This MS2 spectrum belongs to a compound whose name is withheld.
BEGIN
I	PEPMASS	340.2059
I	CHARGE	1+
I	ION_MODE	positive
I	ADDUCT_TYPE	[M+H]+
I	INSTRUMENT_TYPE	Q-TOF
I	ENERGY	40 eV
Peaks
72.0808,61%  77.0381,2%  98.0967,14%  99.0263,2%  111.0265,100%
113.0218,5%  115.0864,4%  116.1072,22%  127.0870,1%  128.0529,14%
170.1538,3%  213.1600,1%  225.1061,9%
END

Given [M+H]+, one obtains M = 340.2059 - 1.0073 = 339.1986 Da.
At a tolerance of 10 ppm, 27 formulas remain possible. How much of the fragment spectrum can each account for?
C17H29N3O2S +1.7 ppm, 100%
C14H27F2N3O4 +4.9 ppm, 90%
C13H29N3O7 -5.7 ppm, 86%
C10H26FN9OS +6.2 ppm, 97%
C13H25N9S +9.6 ppm, 87%
Fragment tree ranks C17H29N3O2S first (+1.7 ppm, RDBE 5).
Key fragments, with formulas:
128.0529 C6H10NS+, loss of C11H20N2O2
116.1072 C6H14NO+, loss of C11H16N2OS
111.0265 C6H7S+, loss of C11H23N3O2
98.0967 C6H12N+, loss of C11H18N2O2S
72.0808 C4H10N+, loss of C13H20N2O2S
These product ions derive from CC1CN(C(C)(C)CNC(=O)NCCc2cccs2)CC(C)O1, molecular formula C17H29N3O2S.
